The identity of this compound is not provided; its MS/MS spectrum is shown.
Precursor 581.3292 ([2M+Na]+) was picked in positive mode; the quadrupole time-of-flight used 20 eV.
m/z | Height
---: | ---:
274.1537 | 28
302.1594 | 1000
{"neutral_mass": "279.1695", "precursor_ion": "C26H42N10NaO4+", "fragments": "302.1594 C13H21N5NaO2+", "formula": "C13H21N5O2", "rdbe": "6", "groups": "amide, piperidine", "smiles": "O=C(CC1CCCO1)N1CCCCC1Cc1nn[nH]n1"}
